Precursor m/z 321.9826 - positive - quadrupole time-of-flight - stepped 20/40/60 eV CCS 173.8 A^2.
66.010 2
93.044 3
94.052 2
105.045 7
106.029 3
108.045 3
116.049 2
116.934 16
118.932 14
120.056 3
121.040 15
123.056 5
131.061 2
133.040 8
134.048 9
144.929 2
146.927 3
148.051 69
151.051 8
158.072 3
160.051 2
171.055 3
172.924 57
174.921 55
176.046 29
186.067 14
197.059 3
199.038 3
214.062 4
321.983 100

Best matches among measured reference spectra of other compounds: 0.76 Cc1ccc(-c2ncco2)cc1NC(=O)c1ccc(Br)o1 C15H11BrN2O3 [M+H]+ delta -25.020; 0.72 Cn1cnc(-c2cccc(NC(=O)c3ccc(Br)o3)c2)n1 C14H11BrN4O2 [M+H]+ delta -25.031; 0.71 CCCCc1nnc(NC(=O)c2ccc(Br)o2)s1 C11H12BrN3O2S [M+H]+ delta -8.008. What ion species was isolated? [M+H]+. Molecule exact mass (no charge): 320.9749. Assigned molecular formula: C12H8BrN3O3. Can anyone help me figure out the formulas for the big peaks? 214.062 C11H8N3O2+, 176.046 C8H6N3O2+, 172.924 C5H2BrO2+, 148.051 C7H6N3O+, 134.048 C7H6N2O+, 133.040 C7H5N2O+, 116.934 C3H2Br+, 105.045 C6H5N2+. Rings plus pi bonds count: 10. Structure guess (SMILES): c1(Br)ccc(C(=O)Nc2ccc3[nH]c(=O)[nH]c3c2)o1.
